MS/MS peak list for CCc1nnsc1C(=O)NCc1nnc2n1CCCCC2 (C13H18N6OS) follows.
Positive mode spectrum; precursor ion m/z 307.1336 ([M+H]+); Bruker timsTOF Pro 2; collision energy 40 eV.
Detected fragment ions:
STRONG (30-100%): 123.079 136.087 [C7H10N3+] 138.103 [C7H12N3+] 150.103 [C8H12N3+] 151.110 165.114 [C8H13N4+]
MEDIUM (5-30%): 85.010 96.056 [C4H6N3+] 96.081 97.064 113.006 122.071 [C6H8N3+] 167.129 [C8H15N4+] 193.109 [C9H13N4O+]
WEAK (0-5%): 82.052 109.063
